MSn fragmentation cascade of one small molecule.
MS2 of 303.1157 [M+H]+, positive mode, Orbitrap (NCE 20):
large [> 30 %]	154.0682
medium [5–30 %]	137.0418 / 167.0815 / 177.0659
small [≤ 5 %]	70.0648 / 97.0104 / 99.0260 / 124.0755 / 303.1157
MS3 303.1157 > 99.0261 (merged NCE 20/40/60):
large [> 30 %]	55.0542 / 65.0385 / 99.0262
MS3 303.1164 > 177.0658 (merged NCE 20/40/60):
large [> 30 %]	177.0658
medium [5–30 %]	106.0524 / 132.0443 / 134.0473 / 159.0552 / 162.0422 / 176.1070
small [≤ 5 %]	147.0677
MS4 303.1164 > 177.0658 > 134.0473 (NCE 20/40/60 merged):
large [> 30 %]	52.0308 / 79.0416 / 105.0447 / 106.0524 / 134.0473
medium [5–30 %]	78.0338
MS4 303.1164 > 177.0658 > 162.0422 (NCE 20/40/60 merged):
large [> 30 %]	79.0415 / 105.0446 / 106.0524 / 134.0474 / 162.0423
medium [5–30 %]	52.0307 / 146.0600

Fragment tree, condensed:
C16H19N2O2S+ -(C7H10S)-> C9H9N2O2+ -(C2H3O)-> C7H6N2O+
C16H19N2O2S+ -(C7H10S)-> C9H9N2O2+ -(CH3)-> C8H6N2O2+
Question: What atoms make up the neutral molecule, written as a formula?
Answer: C16H18N2O2S
Question: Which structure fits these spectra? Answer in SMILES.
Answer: COc1cccc(NC(=O)NCC2(c3cccs3)CC2)c1
